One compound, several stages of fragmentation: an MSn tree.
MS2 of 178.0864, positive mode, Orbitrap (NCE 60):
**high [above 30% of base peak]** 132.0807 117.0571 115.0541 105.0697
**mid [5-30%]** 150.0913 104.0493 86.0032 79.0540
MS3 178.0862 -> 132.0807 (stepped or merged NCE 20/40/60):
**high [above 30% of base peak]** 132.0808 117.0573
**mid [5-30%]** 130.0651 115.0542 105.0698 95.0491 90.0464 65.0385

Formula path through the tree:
C10H12NO2+ -(CH2O2)-> C9H10N+
adduct: [M+H]+
formula: C10H11NO2
smiles: O=C(O)c1ccc2c(n1)CCCC2
